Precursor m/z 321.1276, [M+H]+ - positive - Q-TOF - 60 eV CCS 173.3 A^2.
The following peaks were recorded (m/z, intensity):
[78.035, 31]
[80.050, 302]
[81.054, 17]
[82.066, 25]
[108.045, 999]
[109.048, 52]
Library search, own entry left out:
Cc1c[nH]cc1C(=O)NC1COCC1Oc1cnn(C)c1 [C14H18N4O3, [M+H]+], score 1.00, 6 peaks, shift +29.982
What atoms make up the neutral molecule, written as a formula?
C16H20N2O3S
Give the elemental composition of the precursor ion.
C16H21N2O3S+
Fragment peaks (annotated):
108.045 C6H6NO+, 80.050 C5H6N+, 78.035 C5H4N+
Structural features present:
amide, sulfone, benzene ring
Structural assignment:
O=S(=O)(CC(CC)NC(=O)c1cccn1C)c1ccccc1
